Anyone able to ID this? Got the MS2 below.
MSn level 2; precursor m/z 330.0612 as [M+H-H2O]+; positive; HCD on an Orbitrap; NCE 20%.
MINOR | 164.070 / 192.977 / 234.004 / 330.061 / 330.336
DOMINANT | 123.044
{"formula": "C17H17NO3S2", "smiles": "Cc1cc(C(=O)NCC(O)c2ccc(-c3cccs3)s2)c(C)o1"}
